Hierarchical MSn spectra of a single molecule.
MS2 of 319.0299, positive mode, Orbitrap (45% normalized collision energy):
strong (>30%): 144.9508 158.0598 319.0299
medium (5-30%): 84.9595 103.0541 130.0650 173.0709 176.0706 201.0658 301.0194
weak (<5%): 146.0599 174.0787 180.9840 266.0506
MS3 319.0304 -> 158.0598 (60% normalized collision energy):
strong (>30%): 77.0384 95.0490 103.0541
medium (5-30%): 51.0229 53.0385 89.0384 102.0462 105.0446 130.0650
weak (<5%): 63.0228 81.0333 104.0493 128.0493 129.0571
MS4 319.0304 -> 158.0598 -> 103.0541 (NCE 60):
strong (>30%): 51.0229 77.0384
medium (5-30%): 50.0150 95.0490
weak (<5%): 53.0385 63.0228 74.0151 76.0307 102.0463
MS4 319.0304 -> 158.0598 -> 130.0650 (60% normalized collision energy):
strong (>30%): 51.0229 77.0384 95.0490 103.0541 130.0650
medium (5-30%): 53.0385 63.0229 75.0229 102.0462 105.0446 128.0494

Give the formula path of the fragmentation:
C15H12ClN2O2S+ -(C5H4ClNOS)-> C10H8NO+ -(C2HNO)-> C8H7+
C15H12ClN2O2S+ -(C5H4ClNOS)-> C10H8NO+ -(CO)-> C9H8N+
ADDUCT: [M+H]+
FORMULA: C15H11ClN2O2S
SMILES: O=C(NCc1cncc(-c2ccoc2)c1)c1ccc(Cl)s1
